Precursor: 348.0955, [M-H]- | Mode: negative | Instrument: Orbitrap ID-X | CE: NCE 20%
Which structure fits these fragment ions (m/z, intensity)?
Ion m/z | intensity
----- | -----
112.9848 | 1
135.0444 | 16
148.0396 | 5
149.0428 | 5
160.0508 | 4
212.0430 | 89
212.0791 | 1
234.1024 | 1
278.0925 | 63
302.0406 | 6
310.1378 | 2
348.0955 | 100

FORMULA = C17H14F3N3O2
SMILES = Cc1cccc(C(=O)N2N=C(c3ccncc3)CC2(O)C(F)(F)F)c1
